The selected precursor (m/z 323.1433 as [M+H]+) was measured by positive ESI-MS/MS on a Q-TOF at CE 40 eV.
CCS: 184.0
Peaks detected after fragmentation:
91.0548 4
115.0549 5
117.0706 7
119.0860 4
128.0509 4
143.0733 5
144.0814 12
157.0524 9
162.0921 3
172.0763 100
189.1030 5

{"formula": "C16H22N2O3S", "smiles": "CC(C)(CS(C)(=O)=O)NC(=O)c1ccc(C(C)(C)C#N)cc1"}
